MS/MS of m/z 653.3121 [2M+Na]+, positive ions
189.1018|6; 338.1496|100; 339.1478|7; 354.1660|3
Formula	C14H25N3O3S
Groups	sulfonamide; piperidine
Smiles	CCC(C)CS(=O)(=O)N1CCCC(Cc2noc(C)n2)C1
Instrument	Bruker timsTOF Pro 2
Collision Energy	stepped 20/40/60 eV
Ccs	241.8
